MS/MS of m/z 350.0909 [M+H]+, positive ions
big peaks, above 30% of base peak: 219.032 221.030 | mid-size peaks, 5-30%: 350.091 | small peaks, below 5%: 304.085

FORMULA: C16H16ClN3O4
FRAGMENTS: 219.032 C11H8ClN2O+
GROUPS: carboxylic acid, amide, benzene ring, morpholine, pyrazole, aryl chloride
SMILES: Cn1cc(C(=O)N2CCOC(C(=O)O)C2)c(-c2ccccc2Cl)n1
INSTRUMENT: Bruker timsTOF Pro 2
COLLISION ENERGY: 20 eV
CCS: 173.9
